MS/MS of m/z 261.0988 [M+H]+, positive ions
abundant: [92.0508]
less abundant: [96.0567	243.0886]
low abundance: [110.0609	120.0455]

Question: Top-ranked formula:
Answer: C12H12N4O3
Question: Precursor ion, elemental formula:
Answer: C12H13N4O3+
Question: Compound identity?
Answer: 2-[3-(6-methylpyridine-2-amido)-1H-pyrazol-1-yl]acetic acid
Question: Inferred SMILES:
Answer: Cc1cccc(C(=O)Nc2ccn(CC(=O)O)n2)n1
Question: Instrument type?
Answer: Bruker timsTOF Pro 2
Question: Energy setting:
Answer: 40 eV
Question: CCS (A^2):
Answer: 159.1
